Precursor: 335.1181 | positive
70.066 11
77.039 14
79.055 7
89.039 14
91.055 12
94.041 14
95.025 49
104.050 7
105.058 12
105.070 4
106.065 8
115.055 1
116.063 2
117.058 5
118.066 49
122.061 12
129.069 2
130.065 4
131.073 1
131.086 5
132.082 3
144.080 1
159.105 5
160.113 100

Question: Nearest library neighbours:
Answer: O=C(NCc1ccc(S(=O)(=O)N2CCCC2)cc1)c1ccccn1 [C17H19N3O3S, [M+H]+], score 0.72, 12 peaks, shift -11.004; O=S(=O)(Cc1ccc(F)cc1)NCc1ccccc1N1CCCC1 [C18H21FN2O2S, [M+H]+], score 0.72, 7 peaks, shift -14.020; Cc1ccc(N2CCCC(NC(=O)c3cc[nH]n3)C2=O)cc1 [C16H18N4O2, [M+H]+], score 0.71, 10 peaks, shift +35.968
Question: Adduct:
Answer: [M+H]+
Question: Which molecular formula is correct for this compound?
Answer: C15H18N4O3S
Question: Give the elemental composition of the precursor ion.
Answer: C15H19N4O3S+
Question: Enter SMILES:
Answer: O=C(NCc1ccc(S(=O)(=O)N2CCCC2)cc1)c1cc[nH]n1
Question: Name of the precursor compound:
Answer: N-{[4-(pyrrolidine-1-sulfonyl)phenyl]methyl}-1H-pyrazole-3-carboxamide
Question: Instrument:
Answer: Bruker timsTOF Pro 2
Question: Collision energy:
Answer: 60 eV
Question: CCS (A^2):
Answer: 180.2
